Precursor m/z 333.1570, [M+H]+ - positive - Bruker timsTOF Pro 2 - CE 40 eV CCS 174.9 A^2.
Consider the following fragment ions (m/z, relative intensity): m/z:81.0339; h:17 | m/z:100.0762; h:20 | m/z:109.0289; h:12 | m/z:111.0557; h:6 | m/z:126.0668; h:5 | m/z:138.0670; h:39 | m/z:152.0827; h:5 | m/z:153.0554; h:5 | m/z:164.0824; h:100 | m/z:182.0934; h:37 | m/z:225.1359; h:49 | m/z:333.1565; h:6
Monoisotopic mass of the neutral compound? 332.1485. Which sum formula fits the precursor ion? C16H21N4O4+. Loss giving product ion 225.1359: C6H4O2. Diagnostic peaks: 100.0762 = methylene-morpholinium. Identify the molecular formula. C16H20N4O4. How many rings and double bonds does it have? 9. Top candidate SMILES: Cn1ccnc(NCC2CN(C(=O)Cc3ccoc3)CCO2)c1=O.
